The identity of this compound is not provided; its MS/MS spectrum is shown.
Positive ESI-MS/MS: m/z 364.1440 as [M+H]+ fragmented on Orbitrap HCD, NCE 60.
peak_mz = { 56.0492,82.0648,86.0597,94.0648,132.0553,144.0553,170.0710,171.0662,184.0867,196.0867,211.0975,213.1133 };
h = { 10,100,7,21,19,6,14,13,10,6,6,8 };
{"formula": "C16H21N5O3S", "groups": "aniline nitrogen, nitrile, sulfonamide, pyridine, morpholine, pyrrolidine", "smiles": "C1C2CCN(S(=O)(=O)N3CCOCC3)C2CN1c1ccc(C#N)cn1", "name": "6-[1-(morpholine-4-sulfonyl)-octahydropyrrolo[2,3-c]pyrrol-5-yl]pyridine-3-carbonitrile"}
